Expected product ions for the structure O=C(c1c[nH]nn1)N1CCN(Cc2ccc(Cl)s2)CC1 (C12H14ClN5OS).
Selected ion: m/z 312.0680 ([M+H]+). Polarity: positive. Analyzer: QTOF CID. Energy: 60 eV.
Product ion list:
**BIG PEAKS (above 30% of base peak)** 130.972 [C5H4ClS+]
**MID-SIZE PEAKS (5-30%)** 78.941	87.000	94.996 [C5H3S+]
**SMALL PEAKS (below 5%)** 96.004 [C5H4S+]
Ion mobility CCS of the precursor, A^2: 174.6
